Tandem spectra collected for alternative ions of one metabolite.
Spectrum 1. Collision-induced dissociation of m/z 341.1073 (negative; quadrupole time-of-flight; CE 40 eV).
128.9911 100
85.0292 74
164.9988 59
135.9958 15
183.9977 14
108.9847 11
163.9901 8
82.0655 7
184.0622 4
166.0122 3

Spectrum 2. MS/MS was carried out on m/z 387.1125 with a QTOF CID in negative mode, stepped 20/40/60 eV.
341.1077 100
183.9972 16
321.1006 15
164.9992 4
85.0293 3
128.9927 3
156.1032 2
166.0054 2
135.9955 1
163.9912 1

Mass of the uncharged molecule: 342.1146 from 341.1073 as [M-H]-, 342.1143 from 387.1125 as [M+HCOO]-.
Which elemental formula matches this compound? C16H20ClFN2O3. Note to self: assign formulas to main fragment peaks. from the [M+HCOO]- precursor, 341.1077 C16H19ClFN2O3-; 321.1006 C16H18ClN2O3-; 183.9972 C8H4ClFNO-; 85.0293 C4H5O2-. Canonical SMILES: CC1CN(C(=O)NCc2ccc(Cl)cc2F)CC2(CCOC2)O1.
